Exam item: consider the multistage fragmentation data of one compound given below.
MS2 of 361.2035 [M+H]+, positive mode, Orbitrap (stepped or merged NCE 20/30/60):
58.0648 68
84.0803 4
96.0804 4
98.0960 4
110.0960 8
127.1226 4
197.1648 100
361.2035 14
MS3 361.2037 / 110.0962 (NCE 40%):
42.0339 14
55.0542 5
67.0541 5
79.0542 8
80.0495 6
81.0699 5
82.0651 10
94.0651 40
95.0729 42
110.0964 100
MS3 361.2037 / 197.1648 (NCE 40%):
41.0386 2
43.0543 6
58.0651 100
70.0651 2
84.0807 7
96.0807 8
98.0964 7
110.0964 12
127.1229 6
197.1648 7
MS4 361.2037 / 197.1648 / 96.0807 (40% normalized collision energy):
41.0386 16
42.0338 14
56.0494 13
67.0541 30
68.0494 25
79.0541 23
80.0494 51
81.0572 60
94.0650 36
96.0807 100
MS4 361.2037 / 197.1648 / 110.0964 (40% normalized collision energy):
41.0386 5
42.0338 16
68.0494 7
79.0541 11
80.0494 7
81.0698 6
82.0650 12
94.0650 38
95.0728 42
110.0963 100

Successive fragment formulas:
C19H26FN4O2+, minus C12H14FN3O2 gives C7H12N+
C19H26FN4O2+, minus C8H5FN2O gives C11H21N2O+, minus C5H11NO gives C6H10N+
C19H26FN4O2+, minus C8H5FN2O gives C11H21N2O+, minus C4H9NO gives C7H12N+
Identify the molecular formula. C19H25FN4O2. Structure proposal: c1(-c2noc(CN3CCCC(CNC(=O)C(C)C)C3)n2)ccc(F)cc1.
